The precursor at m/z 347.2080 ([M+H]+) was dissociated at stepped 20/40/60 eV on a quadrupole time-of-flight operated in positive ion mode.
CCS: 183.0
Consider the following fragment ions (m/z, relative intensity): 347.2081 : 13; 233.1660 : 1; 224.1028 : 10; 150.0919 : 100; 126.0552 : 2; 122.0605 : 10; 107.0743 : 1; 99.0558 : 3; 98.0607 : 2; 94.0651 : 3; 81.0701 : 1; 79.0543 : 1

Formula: C18H26N4O3
Smiles: CCn1c(C)cc(C(=O)N(C)C2COCC2Oc2cnn(C)c2)c1C
